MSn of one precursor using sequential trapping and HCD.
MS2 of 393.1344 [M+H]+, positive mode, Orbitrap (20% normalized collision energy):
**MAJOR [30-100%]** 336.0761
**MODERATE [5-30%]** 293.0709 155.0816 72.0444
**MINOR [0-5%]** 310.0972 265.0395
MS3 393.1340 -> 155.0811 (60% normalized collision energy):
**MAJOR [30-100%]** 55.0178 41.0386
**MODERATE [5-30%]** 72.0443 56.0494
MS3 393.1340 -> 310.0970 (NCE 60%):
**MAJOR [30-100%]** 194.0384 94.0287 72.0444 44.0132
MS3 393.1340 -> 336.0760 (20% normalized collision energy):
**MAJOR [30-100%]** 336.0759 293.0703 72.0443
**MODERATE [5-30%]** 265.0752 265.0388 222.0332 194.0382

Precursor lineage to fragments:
C16H21N6O4S+ -(C9H10N4O2S)-> C7H11N2O2+
C16H21N6O4S+ -(C4H5NO)-> C12H16N5O3S+
C16H21N6O4S+ -(C3H7N)-> C13H14N5O4S+
1. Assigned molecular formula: C16H20N6O4S
2. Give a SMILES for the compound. C1(NC(=O)NC(=O)C(C)Sc2nnc(-c3ccco3)n2CCC(N)=O)CC1
